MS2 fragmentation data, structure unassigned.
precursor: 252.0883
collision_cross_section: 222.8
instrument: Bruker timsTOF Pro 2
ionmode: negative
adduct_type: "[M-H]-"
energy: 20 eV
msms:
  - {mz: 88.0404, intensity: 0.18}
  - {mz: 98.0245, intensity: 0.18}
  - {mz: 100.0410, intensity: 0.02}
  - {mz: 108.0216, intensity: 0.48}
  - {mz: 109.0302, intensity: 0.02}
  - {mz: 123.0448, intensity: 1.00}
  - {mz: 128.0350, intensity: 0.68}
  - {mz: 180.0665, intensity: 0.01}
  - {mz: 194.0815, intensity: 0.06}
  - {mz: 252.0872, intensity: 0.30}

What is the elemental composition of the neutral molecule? C12H15NO5. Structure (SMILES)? COc1ccccc1OCC(=O)NC(C)C(=O)O. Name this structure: 2-[2-(2-methoxyphenoxy)acetamido]propanoic acid.
